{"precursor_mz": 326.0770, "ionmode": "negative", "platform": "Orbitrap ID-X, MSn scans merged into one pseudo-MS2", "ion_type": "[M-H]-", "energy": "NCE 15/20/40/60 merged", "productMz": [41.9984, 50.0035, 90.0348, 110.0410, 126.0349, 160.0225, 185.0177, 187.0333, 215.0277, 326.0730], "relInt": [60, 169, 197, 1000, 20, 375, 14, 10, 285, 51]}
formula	C17H14FN3OS
smiles	O=C(NCc1cccnc1-c1cccs1)Nc1ccccc1F
